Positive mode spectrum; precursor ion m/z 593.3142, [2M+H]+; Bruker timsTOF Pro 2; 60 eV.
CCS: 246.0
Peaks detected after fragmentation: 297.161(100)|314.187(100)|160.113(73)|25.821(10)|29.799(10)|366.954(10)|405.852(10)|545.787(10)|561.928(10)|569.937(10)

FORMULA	C18H20N2O2
SMILES	COc1ccc(C(=O)N2CCC(c3ccccc3)CC2)cn1
